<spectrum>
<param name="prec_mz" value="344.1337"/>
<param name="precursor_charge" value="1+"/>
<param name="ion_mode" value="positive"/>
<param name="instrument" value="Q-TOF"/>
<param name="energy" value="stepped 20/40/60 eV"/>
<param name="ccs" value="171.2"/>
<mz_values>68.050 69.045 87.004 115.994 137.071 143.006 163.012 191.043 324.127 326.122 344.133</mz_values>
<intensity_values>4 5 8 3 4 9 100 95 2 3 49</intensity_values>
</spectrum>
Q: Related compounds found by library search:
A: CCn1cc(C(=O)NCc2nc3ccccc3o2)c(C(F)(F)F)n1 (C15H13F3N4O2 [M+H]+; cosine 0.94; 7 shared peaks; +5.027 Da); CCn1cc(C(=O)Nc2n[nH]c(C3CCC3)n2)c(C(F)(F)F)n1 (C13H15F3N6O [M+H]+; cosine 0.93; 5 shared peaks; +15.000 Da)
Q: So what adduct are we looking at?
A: [M+H]+
Q: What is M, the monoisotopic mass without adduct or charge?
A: 343.1256
Q: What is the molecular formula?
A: C14H16F3N5O2
Q: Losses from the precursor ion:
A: H2O (water) to 326.122
Q: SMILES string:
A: CCn1cc(C(=O)NC2CC(O)C2n2cccn2)c(C(F)(F)F)n1
